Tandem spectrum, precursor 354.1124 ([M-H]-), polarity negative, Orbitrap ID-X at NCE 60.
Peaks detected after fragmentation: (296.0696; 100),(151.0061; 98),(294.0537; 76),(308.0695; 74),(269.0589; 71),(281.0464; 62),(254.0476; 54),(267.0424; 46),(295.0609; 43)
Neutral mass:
355.1200
Assigned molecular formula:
C18H18ClN5O
Class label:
Aniline and substituted anilines
What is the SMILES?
OCCCNc1cc(-c2ccnc(Nc3cccc(Cl)c3)n2)ccn1
